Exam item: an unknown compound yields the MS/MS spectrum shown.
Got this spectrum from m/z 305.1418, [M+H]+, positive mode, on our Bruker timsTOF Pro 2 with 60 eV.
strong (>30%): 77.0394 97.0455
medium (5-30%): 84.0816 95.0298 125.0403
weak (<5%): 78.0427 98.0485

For [M+H]+ the neutral molecule weighs 305.1418 - 1.0073 = 304.1345.
Taking C15H17FN4O2 from the 34 candidates at 10 ppm (+3.2 ppm error, RDBE 9).
Main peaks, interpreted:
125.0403 C7H6FO+, loss of C8H12N4O
97.0455 C6H6F+, loss of C9H12N4O2
95.0298 C6H4F+, loss of C9H14N4O2
84.0816 C5H10N+, loss of C10H8FN3O2; tetrahydropyridinium (piperidine type)
The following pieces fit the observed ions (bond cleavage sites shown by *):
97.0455 *c1ccc(F)cc1
95.0298 *c1ccc(F)cc1
84.0816 *C1CCCN(*)C1
The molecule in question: 2-(4-fluorophenyl)-2-[3-(1H-1,2,4-triazol-1-yl)piperidin-1-yl]acetic acid (C15H17FN4O2), SMILES O=C(O)C(c1ccc(F)cc1)N1CCCC(n2cncn2)C1.
